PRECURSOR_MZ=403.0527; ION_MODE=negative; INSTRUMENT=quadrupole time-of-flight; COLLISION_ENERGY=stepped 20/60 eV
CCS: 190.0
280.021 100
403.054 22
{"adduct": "[M-H]-", "neutral_mass": "404.0598", "candidate_formulas": "C19H17ClN2O4S (+0.5 ppm), C10H21N4O7PS2 (+2.6 ppm), C15H10F2N8O2S (-3.9 ppm); 253 CHNOPSFCl formulas within 10 ppm", "formula": "C19H17ClN2O4S", "groups": "amide, aniline nitrogen, sulfonamide, benzene ring, furan, aryl chloride", "smiles": "CN(c1ccccc1)S(=O)(=O)c1ccc(Cl)c(C(=O)NCc2ccco2)c1"}
